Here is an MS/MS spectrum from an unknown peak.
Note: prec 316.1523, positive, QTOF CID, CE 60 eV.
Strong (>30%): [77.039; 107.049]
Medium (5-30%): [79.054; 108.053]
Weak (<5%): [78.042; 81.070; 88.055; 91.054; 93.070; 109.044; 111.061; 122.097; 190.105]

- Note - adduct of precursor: [M+H]+
- State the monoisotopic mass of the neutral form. 315.1446
- What's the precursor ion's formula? C16H21F3NO2+
- Molecular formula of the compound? C16H20F3NO2
- Anyone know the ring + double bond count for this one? 6
- Enter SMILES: c1cc(CN(C)C(=O)C2CCCCC2C(F)(F)F)ccc1O
